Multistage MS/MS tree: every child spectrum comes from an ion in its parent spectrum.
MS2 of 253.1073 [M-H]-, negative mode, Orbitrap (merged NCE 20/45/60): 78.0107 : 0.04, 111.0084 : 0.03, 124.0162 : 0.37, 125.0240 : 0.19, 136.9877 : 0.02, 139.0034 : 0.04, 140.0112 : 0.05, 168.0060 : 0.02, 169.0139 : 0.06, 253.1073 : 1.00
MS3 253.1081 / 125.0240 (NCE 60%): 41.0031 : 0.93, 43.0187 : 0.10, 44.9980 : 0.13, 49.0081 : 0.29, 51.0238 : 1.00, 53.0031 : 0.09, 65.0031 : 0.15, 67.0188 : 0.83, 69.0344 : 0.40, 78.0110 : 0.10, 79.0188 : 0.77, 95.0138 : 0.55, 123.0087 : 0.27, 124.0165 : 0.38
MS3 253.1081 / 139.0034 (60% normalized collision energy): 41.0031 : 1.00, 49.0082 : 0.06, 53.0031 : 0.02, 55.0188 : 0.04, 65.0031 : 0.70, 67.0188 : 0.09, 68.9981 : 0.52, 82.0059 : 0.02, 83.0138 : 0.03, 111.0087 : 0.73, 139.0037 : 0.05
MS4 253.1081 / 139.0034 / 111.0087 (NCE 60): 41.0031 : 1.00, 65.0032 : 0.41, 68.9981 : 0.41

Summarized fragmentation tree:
C13H17O5-, minus C7H12O2 gives C6H5O3-
C13H17O5-, minus C7H14O gives C6H3O4-, minus CO gives C5H3O3-
Determine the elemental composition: C13H18O5
Deduced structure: CCCCCCOC(=O)c1cc(O)c(O)c(O)c1
Any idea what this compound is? Hexyl gallate
